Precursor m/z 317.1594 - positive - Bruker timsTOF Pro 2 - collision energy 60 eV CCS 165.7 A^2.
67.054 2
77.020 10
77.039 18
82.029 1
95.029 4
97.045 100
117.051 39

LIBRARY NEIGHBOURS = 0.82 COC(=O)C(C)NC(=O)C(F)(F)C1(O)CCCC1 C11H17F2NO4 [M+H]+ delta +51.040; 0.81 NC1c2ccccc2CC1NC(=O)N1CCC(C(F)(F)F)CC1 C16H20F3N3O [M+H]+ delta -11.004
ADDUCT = [M+H]+
CANDIDATE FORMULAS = C14H19F3N4O (+3.3 ppm), C8H22ClFN8O2 (-5.4 ppm), C9H20N10OS (-6.7 ppm); 38 CHNOPSFCl formulas within 10 ppm
FORMULA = C14H19F3N4O
SMILES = O=C(N1CCCC(n2ccnn2)C1)C1(C(F)(F)F)CCCC1
